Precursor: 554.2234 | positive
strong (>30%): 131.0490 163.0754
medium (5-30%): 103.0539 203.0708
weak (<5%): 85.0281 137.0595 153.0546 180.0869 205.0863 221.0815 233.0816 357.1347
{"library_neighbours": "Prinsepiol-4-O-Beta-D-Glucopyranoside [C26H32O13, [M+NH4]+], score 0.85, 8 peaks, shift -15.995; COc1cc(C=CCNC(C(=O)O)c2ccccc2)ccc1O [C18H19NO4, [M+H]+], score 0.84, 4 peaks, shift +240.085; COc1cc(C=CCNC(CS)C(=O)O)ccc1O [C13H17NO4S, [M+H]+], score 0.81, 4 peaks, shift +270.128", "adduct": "[M+NH4]+", "formula": "C26H32O12", "precursor_ion": "C26H36NO12+", "fragments": "163.0754 C10H11O2+, 131.0490 C9H7O+, 103.0539 C8H7+", "class": "Lignans, neolignans and related compounds > Lignan glycosides", "name": "8-Hydroxypinoresinol 4'-glucoside", "smiles": "COc1cc(C2OCC3C(c4ccc(OC5OC(CO)C(O)C(O)C5O)c(OC)c4)OCC23O)ccc1O", "reported_from": "Valeriana prionophylla, Eucommia ulmoides", "instrument": "Orbitrap ID-X", "collision_energy": "merged NCE 15/20/60"}
